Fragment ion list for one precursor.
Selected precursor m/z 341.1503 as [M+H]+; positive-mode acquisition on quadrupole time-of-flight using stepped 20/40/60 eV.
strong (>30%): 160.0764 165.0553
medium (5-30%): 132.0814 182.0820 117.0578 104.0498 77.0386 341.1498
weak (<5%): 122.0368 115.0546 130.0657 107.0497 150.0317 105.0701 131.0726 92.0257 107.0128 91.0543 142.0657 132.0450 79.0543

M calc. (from [M+H]+): 341.1503 - 1.0073 = 340.1430 Da
Accurate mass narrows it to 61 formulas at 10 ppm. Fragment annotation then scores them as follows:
C16H21FN2O5 -1.3 ppm, 99%
C19H20N2O4 +2.1 ppm, 99%
C14H21ClN6O2 +4.6 ppm, 99%
C13H21N6O3P +5.1 ppm, 99%
Tied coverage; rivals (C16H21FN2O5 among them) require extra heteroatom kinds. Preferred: C19H20N2O4, +2.1 ppm, RDBE 11.
Fragment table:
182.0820 C9H12NO3+, loss of C10H9NO
165.0553 C9H9O3+, loss of C10H12N2O
160.0764 C10H10NO+, loss of C9H11NO3
132.0814 C9H10N+, loss of C10H11NO4
122.0368 C7H6O2+, loss of C12H15N2O2
117.0578 C8H7N+, loss of C11H14NO4
115.0546 C9H7+, loss of C10H14N2O4
104.0498 C7H6N+, loss of C12H15NO4
77.0386 C6H5+, loss of C13H16N2O4; phenyl
Cleavage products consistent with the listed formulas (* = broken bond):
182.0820 *NC(=O)c1cc(OC)ccc1OC
165.0553 *C(=O)c1cc(OC)ccc1OC
160.0764 *C1CC(=O)N(c2ccccc2)C1
104.0498 *CN(*)c1ccccc1
Final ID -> COc1ccc(OC)c(C(=O)NC2CC(=O)N(c3ccccc3)C2)c1 | C19H20N2O4
